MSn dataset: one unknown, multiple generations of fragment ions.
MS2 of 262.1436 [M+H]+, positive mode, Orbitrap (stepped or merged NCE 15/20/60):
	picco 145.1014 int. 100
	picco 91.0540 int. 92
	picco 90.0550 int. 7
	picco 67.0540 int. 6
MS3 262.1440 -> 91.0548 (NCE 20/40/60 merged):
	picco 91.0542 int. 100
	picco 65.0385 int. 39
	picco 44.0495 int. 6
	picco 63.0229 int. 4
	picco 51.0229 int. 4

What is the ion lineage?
C15H20NO3+ -(C8H13NO3)-> C7H7+
Q: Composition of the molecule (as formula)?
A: C15H19NO3
Q: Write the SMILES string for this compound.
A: CN(CC(=O)O)C(=O)C1(c2ccccc2)CCCC1
